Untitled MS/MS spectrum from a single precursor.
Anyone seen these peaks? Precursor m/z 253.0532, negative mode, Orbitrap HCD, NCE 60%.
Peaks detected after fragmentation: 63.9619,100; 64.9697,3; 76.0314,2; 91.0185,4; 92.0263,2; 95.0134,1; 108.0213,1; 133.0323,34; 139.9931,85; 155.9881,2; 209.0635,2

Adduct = [M-H]-
Neutral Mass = 254.0613
Precursor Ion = C12H13O4S-
Fragments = 139.9931 C6H4O2S-, 133.0323 C5H9O2S-, 91.0185 C6H3O-, 64.9697 HO2S-, 63.9619 O2S-
Formula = C12H14O4S
Rdbe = 6
Groups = carboxylic acid, benzene ring
Smiles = O=C(O)c1ccc(S(=O)(=O)C2CCCC2)cc1
